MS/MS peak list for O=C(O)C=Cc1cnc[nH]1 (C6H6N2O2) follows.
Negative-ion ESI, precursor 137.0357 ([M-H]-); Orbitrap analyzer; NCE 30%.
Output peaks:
m/e	RelativeIntensity %
66.0345	7
93.0454	100
137.0354	3
